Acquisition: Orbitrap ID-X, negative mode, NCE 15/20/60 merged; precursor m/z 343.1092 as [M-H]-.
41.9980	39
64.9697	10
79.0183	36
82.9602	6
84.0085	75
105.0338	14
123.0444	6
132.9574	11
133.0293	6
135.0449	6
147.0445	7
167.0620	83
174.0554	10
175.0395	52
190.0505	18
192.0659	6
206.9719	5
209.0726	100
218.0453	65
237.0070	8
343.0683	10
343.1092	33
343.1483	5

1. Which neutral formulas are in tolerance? C13H17F5N2O3 (+1.6 ppm), C10H18F6N2O4 (-1.7 ppm), C18H17FN2O4 (-2.2 ppm), C16H17ClN6O (+3.6 ppm); 43 CHNOPSFCl formulas within 5 ppm
2. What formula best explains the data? C18H17FN2O4
3. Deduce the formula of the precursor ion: C18H16FN2O4-
4. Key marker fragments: 41.9980 = cyanate
5. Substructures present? alcohol, urea, benzene ring, furan, aryl fluoride
6. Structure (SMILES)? O=C(NCc1ccc(F)cc1)NCC(O)c1ccc(-c2ccco2)o1
